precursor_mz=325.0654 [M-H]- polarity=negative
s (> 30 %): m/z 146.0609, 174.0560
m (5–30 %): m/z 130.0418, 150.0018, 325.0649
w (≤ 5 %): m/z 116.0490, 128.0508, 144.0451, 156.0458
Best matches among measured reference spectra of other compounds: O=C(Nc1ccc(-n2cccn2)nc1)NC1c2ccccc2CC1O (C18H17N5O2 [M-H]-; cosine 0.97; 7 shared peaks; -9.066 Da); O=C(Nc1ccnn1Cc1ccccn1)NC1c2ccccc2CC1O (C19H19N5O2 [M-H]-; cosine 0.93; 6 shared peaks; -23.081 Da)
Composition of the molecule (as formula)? C17H14N2O3S
double_bond_equivalents: 12
Which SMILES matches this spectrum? O=C(NC1c2ccccc2CC1O)c1cnc(-c2ccco2)s1
Instrument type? Bruker timsTOF Pro 2
Collision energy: stepped 20/40/60 eV
CCS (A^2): 189.5
